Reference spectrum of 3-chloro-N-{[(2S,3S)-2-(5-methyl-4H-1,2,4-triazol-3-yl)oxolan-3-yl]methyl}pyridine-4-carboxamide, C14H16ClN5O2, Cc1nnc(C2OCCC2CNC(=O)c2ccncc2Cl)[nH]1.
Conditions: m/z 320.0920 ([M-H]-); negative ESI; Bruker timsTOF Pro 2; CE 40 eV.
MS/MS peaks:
**TALL (above 30% of base peak)** 122.0715 [C6H8N3-]
**MEDIUM (5-30%)** 111.9964 [C5H3ClN-] / 134.0719 [C7H8N3-]
**SHORT (below 5%)** 134.0742
Ion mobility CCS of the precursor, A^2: 172.6
